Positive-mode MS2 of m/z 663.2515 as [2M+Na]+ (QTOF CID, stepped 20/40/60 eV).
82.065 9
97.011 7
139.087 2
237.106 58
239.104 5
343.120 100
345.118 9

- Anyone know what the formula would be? C15H20N4O2S
- Which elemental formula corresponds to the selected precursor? C30H40N8NaO4S2+
- Annotate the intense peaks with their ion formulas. 237.106 C12H17N2OS+, 97.011 C5H5S+, 82.065 C5H8N+
- Suggested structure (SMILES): c1sccc1CN(C)C(=O)CN1CCCC1c1noc(C)n1
- Name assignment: N-methyl-2-[2-(5-methyl-1,2,4-oxadiazol-3-yl)pyrrolidin-1-yl]-N-[(thiophen-3-yl)methyl]acetamide
